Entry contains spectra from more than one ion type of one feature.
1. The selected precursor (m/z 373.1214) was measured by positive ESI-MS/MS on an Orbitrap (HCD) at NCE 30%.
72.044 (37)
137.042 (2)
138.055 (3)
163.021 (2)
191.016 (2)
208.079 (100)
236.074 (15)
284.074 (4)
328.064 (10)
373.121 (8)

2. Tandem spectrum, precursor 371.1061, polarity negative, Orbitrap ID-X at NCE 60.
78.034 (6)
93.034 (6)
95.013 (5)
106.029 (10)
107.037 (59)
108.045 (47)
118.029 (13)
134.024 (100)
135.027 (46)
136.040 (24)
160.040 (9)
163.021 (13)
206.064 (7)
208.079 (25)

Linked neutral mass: 372.1141 from 373.1214 as [M+H]+; 372.1134 from 371.1061 as [M-H]-
{"formula": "C19H20N2O4S", "fragments": "from the [M-H]- precursor, 208.079 C11H14NOS-, 135.027 C8H7S-, 134.024 C7H4NO2-, 108.045 C6H6NO-, 107.037 C6H5NO-", "smiles": "CN(C)C(=O)c1cc2c(s1)CCC(C(=O)Nc1ccc3c(c1)OCO3)C2", "name": "N5-(2H-1,3-BENZODIOXOL-5-YL)-N2,N2-DIMETHYL-4,5,6,7-TETRAHYDRO-1-BENZOTHIOPHENE-2,5-DICARBOXAMIDE"}
